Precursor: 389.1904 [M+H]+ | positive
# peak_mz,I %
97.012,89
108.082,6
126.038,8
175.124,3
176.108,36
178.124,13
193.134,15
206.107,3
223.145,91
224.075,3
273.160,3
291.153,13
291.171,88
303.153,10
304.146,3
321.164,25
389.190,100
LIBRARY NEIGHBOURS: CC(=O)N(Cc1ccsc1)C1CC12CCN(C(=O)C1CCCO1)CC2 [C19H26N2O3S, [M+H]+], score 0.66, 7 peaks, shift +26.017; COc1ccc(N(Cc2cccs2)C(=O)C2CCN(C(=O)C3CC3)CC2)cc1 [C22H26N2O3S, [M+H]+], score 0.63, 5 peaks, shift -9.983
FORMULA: C21H28N2O3S
FRAGMENTS: 321.164 C17H25N2O2S+, 291.171 C16H23N2O3+, 291.153 C16H23N2OS+, 223.145 C12H19N2O2+, 193.134 C11H17N2O+, 178.124 C11H16NO+, 176.108 C11H14NO+, 97.012 C5H5S+
GROUPS: amide, piperidine, thiophene
SMILES: O=C(C1CC1)N1CCC2(CC1)CC2N(Cc1ccsc1)C(=O)C1CCCO1
NAME: (2R)-N-{6-cyclopropanecarbonyl-6-azaspiro[2.5]octan-1-yl}-N-[(thiophen-3-yl)methyl]oxolane-2-carboxamide
INSTRUMENT: Bruker timsTOF Pro 2
COLLISION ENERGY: 20 eV
CCS: 187.9
